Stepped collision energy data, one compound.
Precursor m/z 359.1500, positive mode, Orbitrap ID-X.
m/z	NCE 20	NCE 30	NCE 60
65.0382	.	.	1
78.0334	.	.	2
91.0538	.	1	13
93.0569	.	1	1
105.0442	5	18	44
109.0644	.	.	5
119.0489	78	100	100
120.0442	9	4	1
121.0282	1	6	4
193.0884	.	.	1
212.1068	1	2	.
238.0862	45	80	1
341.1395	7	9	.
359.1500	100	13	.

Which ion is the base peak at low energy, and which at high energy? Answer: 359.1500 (C21H19N4O2+) and 119.0489 (C8H7O+), respectively.
What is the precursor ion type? [M+H]+
Best-fit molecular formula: C21H18N4O2
Elucidated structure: Cc1cccc(C(=O)Nc2ccc(C(=O)NN=Cc3cccnc3)cc2)c1
